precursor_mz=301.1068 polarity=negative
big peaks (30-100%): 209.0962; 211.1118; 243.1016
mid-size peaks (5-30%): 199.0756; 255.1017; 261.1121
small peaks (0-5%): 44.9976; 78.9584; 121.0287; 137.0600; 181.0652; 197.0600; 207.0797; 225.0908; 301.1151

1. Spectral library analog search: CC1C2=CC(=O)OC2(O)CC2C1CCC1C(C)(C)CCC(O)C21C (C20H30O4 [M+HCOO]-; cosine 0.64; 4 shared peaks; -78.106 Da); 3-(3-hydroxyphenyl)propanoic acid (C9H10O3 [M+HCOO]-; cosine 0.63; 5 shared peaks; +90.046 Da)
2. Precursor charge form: [M+HCOO]-
3. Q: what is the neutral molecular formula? C16H16O3
4. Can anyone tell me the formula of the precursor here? C17H17O5-
5. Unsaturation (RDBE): 9
6. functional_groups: carboxylic acid; alcohol; benzene ring
7. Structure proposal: c1ccccc1C(O)c1cccc(C(C)C(=O)O)c1
8. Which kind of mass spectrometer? Orbitrap ID-X
9. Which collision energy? stepped or merged NCE 15/20/60
